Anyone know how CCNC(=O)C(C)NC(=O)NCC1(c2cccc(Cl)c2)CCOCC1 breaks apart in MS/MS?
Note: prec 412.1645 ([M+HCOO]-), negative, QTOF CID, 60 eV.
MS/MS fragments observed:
[98.063, 7];[115.088, 100] [C5H11N2O-];[141.067, 6] [C6H9N2O2-];[195.064, 5]
CCS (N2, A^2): 197.0
